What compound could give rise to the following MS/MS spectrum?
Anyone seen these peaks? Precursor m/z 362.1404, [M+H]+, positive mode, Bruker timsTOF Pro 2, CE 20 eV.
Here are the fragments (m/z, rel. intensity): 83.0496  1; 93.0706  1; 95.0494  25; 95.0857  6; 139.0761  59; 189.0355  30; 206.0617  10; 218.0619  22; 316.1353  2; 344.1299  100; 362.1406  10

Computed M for [M+H]+: 362.1404 - 1.0073 = 361.1331
Of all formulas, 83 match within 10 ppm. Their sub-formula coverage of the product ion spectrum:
C19H20FNO5 +1.6 ppm, 100%
C15H19N7O2S +2.9 ppm, 100%
C11H19N7O7 -4.1 ppm, 100%
C22H19NO4 +4.8 ppm, 100%
Explained-intensity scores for C19H20FNO5 and C11H19N7O7 are indistinguishable; the molecular formula is C19H20FNO5 (+1.6 ppm, RDBE 10).
Fragment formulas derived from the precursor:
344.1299 C19H19FNO4+, loss of water (H2O)
218.0619 C12H9FNO2+, loss of C7H12O3
206.0617 C11H9FNO2+, loss of C8H12O3
189.0355 C11H6FO2+, loss of C8H15NO3
95.0857 C7H11+, loss of C12H10FNO5
95.0494 C6H7O+, loss of C13H14FNO4
Matched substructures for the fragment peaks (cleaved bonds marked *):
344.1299 *C(=O)C(CNC(=O)c1ccc(-c2ccc(F)cc2)o1)C1CCOCC1
218.0619 *CNC(=O)c1ccc(-c2ccc(F)cc2)o1
206.0617 *NC(=O)c1ccc(-c2ccc(F)cc2)o1
189.0355 *C(=O)c1ccc(-c2ccc(F)cc2)o1
Correct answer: c1cc(C(=O)NCC(C(=O)O)C2CCOCC2)oc1-c1ccc(F)cc1 with formula C19H20FNO5
